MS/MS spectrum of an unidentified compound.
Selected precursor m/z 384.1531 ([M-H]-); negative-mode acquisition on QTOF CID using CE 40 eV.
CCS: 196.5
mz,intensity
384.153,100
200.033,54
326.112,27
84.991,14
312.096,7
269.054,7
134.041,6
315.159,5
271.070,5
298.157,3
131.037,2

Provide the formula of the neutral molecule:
C18H22F3N3O3
Which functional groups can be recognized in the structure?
amide; alcohol; tertiary amine; benzene ring; indole; piperazine; trifluoromethyl
Enter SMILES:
CCC(O)CN1CCN(C(=O)c2cc3ccc(OC(F)(F)F)cc3[nH]2)CC1
What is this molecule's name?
1-{4-[6-(trifluoromethoxy)-1H-indole-2-carbonyl]piperazin-1-yl}butan-2-ol
